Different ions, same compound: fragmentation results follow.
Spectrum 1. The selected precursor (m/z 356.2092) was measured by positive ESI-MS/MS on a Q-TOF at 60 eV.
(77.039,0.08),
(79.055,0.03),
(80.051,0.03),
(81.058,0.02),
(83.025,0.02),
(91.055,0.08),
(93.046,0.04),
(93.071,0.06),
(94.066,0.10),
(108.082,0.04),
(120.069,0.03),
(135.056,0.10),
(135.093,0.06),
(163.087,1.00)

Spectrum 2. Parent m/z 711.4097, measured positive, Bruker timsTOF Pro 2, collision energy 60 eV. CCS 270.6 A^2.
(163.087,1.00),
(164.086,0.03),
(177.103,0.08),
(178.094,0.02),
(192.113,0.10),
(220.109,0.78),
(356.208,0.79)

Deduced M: 355.2019 from 356.2092 as [M+H]+; 355.2012 from 711.4097 as [2M+H]+.
Question: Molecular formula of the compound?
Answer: C19H25N5O2
Question: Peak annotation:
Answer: from the [M+H]+ precursor, 163.087 C9H11N2O+; 135.093 C8H11N2+; 135.056 C7H7N2O+; 93.071 C7H9+; 91.055 C7H7+
Question: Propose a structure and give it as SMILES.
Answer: Cc1nnc(C23CCCC2CN(C(=O)c2c4c(nn2C)CCCC4)C3)o1
